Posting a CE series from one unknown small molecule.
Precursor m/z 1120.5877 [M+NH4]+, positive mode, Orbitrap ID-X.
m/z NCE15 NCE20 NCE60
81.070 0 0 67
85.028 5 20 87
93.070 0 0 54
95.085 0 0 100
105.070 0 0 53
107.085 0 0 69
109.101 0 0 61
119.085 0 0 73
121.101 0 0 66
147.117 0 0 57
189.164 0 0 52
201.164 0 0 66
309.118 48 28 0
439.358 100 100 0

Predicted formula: C54H86O23
Which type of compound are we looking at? Lipids and lipid-like molecules > Prenol lipids > Terpene glycosides
Identify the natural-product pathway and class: Terpenoids > Triterpenoids > Oleanane triterpenoids
Proposed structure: CC1OC(OC2C(C(=O)O)OC(OC3CCC4(C)C(CCC5(C)C4CC=C4C6CC(C)(C)CCC6(C(=O)OC6OC(CO)C(O)C(O)C6O)CCC45C)C3(C)C)C(OC3OC(CO)C(O)C(O)C3O)C2O)C(O)C(O)C1O
